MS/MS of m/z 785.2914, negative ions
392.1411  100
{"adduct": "[2M-H]-", "formula": "C22H20FN3O3", "fragments": "392.1411 C22H19FN3O3-", "instrument": "Bruker timsTOF Pro 2", "collision_energy": "20 eV", "ccs": "280.2"}
